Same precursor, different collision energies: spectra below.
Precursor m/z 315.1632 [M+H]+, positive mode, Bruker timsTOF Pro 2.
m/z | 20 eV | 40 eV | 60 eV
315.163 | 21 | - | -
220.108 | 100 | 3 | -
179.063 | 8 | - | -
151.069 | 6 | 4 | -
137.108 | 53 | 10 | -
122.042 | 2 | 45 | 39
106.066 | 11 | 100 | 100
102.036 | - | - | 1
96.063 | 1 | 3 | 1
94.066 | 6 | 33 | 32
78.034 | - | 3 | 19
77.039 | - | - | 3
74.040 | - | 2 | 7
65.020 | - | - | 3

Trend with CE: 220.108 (C11H14N3O2+) dominant early, 106.066 (C4H9FNO+) dominant late.
1. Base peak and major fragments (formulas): 220.108 C11H14N3O2+, 122.042 C4H6F2NO+, 106.066 C4H9FNO+, 78.034 C5H4N+
2. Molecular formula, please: C14H20F2N4O2
3. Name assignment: 2-{[(2,2-difluoroethyl)(methyl)carbamoyl]amino}-N-methyl-N-[2-(pyridin-2-yl)ethyl]acetamide
4. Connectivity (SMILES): C(=O)(NCC(=O)N(C)CCc1ccccn1)N(C)CC(F)F
